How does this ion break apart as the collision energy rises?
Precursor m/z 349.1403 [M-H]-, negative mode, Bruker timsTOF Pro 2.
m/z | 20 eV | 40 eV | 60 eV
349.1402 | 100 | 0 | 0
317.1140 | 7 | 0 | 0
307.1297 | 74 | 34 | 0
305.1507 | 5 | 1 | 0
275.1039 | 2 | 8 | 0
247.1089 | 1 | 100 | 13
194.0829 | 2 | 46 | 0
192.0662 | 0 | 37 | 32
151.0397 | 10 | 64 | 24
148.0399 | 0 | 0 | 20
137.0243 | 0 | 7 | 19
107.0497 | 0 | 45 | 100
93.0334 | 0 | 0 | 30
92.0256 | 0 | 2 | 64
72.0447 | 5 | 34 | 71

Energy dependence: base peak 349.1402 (C17H21N2O6-) at low CE -> 107.0497 (C7H7O-) at high CE.
fragments: 307.1297 C15H19N2O5-; 247.1089 C13H15N2O3-; 194.0829 C10H12NO3-; 192.0662 C10H10NO3-; 151.0397 C8H7O3-; 148.0399 C8H6NO2-; 137.0243 C7H5O3-; 107.0497 C7H7O-
formula: C17H22N2O6
smiles: COc1cccc(C(=O)N2CCOC(CN(CC(=O)O)C(C)=O)C2)c1
name: 2-(N-{[4-(3-methoxybenzoyl)morpholin-2-yl]methyl}acetamido)acetic acid
